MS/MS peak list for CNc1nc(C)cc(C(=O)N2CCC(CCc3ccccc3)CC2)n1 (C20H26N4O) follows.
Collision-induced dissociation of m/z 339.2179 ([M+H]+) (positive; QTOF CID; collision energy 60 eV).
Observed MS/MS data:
M/Z,relative abundance %,Ion
78.0350,6,C5H4N+
80.0506,4,C5H6N+
81.0460,52,
91.0554,8,C7H7+
95.0613,100,C5H7N2+
97.0772,6,
105.0459,3,C6H5N2+
122.0726,31,C6H8N3+
124.0878,13,C6H10N3+
150.1035,2,C8H12N3+
